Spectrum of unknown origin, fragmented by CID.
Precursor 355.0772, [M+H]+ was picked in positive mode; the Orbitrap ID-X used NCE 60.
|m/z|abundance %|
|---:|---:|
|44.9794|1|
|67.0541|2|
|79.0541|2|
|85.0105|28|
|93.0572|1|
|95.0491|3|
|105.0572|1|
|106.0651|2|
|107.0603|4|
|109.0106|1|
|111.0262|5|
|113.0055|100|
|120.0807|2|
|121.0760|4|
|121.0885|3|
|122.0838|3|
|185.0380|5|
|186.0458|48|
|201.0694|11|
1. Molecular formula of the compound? C15H18N2O4S2
2. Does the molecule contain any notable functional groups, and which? carboxylic acid, aniline nitrogen, sulfonamide, benzene ring, thiophene
3. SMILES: CN(C)c1cccc(S(=O)(=O)NC(CC(=O)O)c2cccs2)c1
